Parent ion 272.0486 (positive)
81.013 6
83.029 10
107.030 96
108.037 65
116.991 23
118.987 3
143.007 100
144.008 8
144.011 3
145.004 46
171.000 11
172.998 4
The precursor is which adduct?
[M+H]+
State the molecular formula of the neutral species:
C12H11ClFNO3
SMILES:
Cc1cc(C(=O)NC2(C(=O)O)CC2)c(Cl)cc1F
Instrument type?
Bruker timsTOF Pro 2
Collision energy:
60 eV
Collision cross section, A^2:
152.9
